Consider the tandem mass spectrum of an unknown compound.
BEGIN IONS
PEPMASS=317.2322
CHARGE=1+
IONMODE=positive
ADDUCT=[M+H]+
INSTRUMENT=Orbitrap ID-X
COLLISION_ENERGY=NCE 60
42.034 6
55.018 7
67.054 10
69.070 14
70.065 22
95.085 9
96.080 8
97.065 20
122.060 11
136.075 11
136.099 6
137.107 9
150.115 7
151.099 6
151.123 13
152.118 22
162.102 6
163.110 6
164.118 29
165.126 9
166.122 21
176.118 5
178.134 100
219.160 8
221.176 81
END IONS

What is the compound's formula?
C18H28N4O
Proposed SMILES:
CC1(C)CC1C(=O)N1CCN(c2cc(C)nc(C(C)C)n2)CC1
